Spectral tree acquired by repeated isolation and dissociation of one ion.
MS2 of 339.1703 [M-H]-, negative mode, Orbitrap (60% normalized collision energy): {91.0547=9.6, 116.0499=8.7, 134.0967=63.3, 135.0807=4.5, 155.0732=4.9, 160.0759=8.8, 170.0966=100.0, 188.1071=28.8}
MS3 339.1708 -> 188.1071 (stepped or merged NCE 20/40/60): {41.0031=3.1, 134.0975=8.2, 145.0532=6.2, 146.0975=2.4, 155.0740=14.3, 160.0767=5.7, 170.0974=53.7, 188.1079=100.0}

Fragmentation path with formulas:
C20H23N2O3- -(C8H9NO2)-> C12H14NO-
formula: C20H24N2O3
smiles: CCc1cccc(C)c1NC(=O)CC(NCc1ccccc1)C(=O)O
